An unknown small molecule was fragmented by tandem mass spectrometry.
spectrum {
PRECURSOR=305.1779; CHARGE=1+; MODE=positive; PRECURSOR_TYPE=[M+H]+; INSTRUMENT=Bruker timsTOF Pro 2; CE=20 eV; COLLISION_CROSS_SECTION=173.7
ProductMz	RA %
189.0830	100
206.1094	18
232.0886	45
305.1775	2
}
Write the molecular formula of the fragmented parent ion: C16H22FN4O+
Main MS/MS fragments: 232.0886 C12H11FN3O+, 206.1094 C11H13FN3+, 189.0830 C11H10FN2+
Formula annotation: C16H21FN4O
Which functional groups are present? urea, benzene ring, imidazole, aryl fluoride
Structural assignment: CC(C)CNC(=O)NC(c1cccc(F)c1)c1nccn1C
